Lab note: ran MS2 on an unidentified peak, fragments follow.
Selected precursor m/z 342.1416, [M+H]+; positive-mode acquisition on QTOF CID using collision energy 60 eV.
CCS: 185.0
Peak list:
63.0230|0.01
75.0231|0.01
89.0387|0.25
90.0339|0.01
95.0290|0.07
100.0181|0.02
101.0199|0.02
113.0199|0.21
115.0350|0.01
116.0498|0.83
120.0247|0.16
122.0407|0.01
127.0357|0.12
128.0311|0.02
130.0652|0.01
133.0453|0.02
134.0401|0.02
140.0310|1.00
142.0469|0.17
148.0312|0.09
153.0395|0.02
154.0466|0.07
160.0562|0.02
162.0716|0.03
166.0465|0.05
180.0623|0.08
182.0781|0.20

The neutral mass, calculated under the [M+H]+ assumption, is 342.1416 - 1.0073 = 341.1343 Da.
Taking C19H17F2N3O from the 56 candidates at 10 ppm (+1.0 ppm error, RDBE 12).
Peak-by-peak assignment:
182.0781 C10H10F2N+, loss of C9H8N2O
142.0469 C7H6F2N+, loss of C12H12N2O
140.0310 C7H4F2N+, loss of C12H14N2O
120.0247 C7H3FN+, loss of C12H15FN2O
116.0498 C8H6N+, loss of C11H12F2N2O
113.0199 C6H3F2+, loss of C13H15N3O
89.0387 C7H5+, loss of C12H13F2N3O
Candidate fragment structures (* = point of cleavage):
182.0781 *C1CCN(c2ccc(F)cc2F)C1
116.0498 *Cc1ccc(C#N)cc1
113.0199 *c1ccc(F)cc1F
89.0387 *Cc1ccc(*)cc1
The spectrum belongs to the C19H17F2N3O compound N#Cc1ccc(CC(=O)NC2CCN(c3ccc(F)cc3F)C2)cc1.
Positional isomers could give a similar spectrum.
